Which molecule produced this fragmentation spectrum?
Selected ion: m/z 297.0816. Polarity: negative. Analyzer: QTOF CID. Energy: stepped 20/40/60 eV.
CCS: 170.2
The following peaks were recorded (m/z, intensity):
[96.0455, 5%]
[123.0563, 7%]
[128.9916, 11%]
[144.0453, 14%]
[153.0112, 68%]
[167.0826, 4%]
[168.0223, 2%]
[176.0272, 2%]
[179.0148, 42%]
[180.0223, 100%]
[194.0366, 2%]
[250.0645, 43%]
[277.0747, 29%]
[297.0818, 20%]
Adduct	[M-H]-
Neutral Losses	FH (hydrogen fluoride) to 277.0747
Formula	C14H16ClFN2O2
Rdbe	7
Groups	amide, lactam, benzene ring, aryl fluoride, aryl chloride
Smiles	CC(NC(=O)C1CCCC(=O)N1)c1cc(Cl)ccc1F
